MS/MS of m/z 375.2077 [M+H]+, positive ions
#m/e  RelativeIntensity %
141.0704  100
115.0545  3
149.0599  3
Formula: C24H26N2O2
MS2 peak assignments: 141.0704 C11H9+
Substructure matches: amide, methoxy, tertiary amine, benzene ring, piperazine
Annotated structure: COCc1ccc(C(=O)N2CCN(Cc3cccc4ccccc34)CC2)cc1
Instrument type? Bruker timsTOF Pro 2
Energy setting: 40 eV
Collision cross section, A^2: 201.3
